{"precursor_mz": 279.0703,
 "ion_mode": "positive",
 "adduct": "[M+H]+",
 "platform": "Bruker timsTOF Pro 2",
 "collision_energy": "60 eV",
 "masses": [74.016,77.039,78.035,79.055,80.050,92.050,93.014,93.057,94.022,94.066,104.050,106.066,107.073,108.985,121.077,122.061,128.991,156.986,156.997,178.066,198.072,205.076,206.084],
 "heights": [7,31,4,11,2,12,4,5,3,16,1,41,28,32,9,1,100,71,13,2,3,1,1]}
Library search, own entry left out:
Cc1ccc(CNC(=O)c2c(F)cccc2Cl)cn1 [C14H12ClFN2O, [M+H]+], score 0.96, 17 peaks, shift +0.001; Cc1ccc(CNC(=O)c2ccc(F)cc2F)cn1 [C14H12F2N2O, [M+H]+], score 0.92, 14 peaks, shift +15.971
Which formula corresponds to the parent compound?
C14H12ClFN2O
Which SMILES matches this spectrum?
c1cc(CNC(=O)c2ccc(Cl)cc2F)cnc1C
Annotated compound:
4-chloro-2-fluoro-N-[(6-methylpyridin-3-yl)methyl]benzamide
